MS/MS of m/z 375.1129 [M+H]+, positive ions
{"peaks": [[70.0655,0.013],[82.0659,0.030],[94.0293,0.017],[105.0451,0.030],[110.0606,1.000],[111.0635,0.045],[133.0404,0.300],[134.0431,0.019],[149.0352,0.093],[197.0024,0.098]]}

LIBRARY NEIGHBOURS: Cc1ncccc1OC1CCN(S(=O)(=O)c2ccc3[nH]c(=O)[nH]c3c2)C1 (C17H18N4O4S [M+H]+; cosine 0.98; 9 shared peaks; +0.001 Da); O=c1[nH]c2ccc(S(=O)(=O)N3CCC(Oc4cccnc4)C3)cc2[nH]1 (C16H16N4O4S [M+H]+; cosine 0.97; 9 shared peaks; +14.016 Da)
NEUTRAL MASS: 374.1049
FORMULA: C17H18N4O4S
RDBE: 11
GROUPS: sulfonamide, benzene ring, pyridine, pyrrolidine, imidazole
SMILES: Cc1ccc(OC2CCN(S(=O)(=O)c3ccc4[nH]c(=O)[nH]c4c3)C2)cn1
INSTRUMENT: Bruker timsTOF Pro 2
COLLISION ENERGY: 40 eV
CCS: 188.9
